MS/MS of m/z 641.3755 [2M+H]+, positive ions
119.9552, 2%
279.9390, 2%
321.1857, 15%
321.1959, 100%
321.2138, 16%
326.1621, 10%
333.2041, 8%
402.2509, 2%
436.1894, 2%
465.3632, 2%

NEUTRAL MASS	320.1848
FORMULA	C16H24N4O3
INSTRUMENT	Bruker timsTOF Pro 2
COLLISION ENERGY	40 eV
CCS	241.4
